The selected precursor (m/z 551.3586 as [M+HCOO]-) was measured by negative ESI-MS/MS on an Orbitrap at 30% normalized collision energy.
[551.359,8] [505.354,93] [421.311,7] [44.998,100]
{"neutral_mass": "506.3607", "formula": "C30H50O6", "np_class": "Terpenoids; Triterpenoids; Oleanane triterpenoids", "smiles": "CC12CCC3C(C)(CO)C(O)CCC3(C)C1CC=C1C3CC(C)(C)C(O)C(O)C3(CO)C(O)CC12C"}
